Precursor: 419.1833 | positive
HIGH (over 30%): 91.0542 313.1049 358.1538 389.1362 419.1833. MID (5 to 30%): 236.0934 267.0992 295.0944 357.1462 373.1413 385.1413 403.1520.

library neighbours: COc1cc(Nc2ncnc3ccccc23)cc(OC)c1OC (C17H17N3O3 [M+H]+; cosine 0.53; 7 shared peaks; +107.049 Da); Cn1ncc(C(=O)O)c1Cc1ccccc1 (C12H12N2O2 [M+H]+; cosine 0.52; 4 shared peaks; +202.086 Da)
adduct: [M+H]+
neutral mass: 418.1753
formula: C22H22N6O3
fragments: 389.1362 C20H17N6O3+; 313.1049 C14H13N6O3+; 295.0944 C14H11N6O2+; 267.0992 C13H11N6O+; 91.0542 C7H7+
smiles: COc1cc(Nc2nc(NCc3ccccc3)c3nccnc3n2)cc(OC)c1OC
instrument: Orbitrap ID-X
collision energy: NCE 45
